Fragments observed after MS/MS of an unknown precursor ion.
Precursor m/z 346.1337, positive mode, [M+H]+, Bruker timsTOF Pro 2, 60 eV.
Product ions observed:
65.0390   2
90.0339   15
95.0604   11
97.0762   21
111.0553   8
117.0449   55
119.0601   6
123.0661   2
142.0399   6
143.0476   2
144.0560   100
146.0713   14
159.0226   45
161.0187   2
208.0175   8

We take [M+H]+, so the intact neutral weighs 346.1337 - 1.0073 = 345.1264 Da.
Entry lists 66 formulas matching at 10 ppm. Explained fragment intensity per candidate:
C16H19N5O2S +1.4 ppm, 100%
C13H20FN5O3S -1.9 ppm, 100%
C11H14F3N9O -2.7 ppm, 100%
Fragment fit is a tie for C16H19N5O2S and C11H14F3N9O. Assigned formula C16H19N5O2S (+1.4 ppm, RDBE 10).
So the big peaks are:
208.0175 C8H6N3O2S+, loss of C8H14N2
159.0226 C5H7N2O2S+, loss of C11H13N3
146.0713 C8H8N3+, loss of C8H12N2O2S
144.0560 C8H6N3+, loss of C8H14N2O2S
142.0399 C8H4N3+, loss of C8H16N2O2S
119.0601 C7H7N2+, loss of C9H13N3O2S
97.0762 C5H9N2+, loss of C11H11N3O2S
95.0604 C5H7N2+, loss of C11H13N3O2S
The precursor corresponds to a C16H19N5O2S species with structure Cc1nn(C(C)C)c(C)c1S(=O)(=O)Nc1ccnc2cccnc12.
